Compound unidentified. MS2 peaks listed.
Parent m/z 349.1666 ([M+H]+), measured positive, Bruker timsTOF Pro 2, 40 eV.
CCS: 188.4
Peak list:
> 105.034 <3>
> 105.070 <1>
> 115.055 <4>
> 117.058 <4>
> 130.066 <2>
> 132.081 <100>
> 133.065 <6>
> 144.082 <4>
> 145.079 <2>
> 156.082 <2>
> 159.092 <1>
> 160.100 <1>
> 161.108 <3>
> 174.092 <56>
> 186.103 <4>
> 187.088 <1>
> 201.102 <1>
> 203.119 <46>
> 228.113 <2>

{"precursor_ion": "C20H21N4O2+", "formula": "C20H20N4O2", "rdbe": "13", "groups": "amide; tertiary amine; benzene ring", "smiles": "CC(=O)Nc1cccc2c1CCN(Cc1noc(-c3ccccc3)n1)C2"}
